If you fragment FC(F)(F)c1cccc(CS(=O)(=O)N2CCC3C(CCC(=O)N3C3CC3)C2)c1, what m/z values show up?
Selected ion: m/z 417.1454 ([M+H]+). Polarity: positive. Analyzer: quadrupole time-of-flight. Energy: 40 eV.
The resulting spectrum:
109.0460:2 159.0424:100[C8H6F3+] 214.0847:7 254.1162:4
CCS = 191.2
